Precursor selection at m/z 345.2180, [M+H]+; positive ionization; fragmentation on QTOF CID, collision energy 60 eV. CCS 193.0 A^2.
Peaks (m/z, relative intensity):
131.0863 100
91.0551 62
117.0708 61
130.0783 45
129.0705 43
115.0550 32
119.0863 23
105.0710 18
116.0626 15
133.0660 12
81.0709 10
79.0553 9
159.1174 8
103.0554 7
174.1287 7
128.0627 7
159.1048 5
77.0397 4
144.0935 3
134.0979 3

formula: C20H28N2O3
smiles: C1CC(NC(=O)N2CCC(c3ccc(CC)cc3)C2)CCC1C(=O)O
